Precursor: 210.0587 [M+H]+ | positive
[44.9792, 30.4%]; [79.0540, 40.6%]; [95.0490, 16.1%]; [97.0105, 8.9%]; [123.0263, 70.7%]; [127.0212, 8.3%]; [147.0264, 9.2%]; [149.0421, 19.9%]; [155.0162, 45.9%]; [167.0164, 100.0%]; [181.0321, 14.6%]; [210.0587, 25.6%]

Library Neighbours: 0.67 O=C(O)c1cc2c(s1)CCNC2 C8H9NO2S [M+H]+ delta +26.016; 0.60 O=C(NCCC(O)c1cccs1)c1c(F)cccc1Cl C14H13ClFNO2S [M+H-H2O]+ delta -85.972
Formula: C10H11NO2S
Fragments: 181.0321 C9H9O2S+; 167.0164 C8H7O2S+; 155.0162 C7H7O2S+; 149.0421 C9H9S+; 147.0264 C9H7S+
Smiles: O=C(O)c1cc2c(s1)CN(C1CC1)C2
Instrument: Orbitrap ID-X
Collision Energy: NCE 20/30/60 merged
